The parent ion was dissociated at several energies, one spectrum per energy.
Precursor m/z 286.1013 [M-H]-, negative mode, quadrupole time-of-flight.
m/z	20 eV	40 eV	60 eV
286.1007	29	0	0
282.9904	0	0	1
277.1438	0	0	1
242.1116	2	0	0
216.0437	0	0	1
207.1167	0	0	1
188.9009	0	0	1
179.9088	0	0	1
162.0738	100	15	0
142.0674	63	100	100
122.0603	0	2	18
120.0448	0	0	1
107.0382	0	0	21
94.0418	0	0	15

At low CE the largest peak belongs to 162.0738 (C7H10F2NO-); by high CE, 142.0674 (C7H9FNO-) is largest.
What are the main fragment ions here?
162.0738 C7H10F2NO-, 142.0674 C7H9FNO-, 122.0603 C7H8NO-
Anyone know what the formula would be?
C12H15F2N3O3
Identify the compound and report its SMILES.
O=C(O)Cn1ccc(NC(=O)C2CCC(F)(F)CC2)n1
